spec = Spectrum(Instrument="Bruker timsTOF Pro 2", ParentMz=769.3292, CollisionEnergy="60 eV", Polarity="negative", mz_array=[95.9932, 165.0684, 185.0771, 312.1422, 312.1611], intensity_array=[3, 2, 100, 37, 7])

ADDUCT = [2M-H]-
FORMULA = C22H24FNO4
FRAGMENTS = 312.1611 C19H22NO3-, 185.0771 C13H10F-
GROUPS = carboxylic acid; amide; benzene ring; aryl fluoride
SMILES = Cc1ccc(-c2ccc(C(=O)N(CCC(=O)O)C3CCOCC3)c(F)c2)cc1
